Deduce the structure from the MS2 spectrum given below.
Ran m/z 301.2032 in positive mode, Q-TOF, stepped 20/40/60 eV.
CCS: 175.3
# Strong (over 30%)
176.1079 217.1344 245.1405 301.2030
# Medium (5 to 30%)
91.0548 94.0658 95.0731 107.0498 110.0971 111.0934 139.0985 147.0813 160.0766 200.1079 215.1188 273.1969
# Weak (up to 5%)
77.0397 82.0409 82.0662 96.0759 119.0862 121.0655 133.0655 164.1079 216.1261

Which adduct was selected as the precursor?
[M+H]+
Suggest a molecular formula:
C17H24N4O
What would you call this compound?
4-[(1-tert-butyl-1H-1,2,3-triazol-4-yl)methyl]-3-methyl-2,3,4,5-tetrahydro-1,4-benzoxazepine
Structure, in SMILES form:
CC1COc2ccccc2CN1Cc1cn(C(C)(C)C)nn1
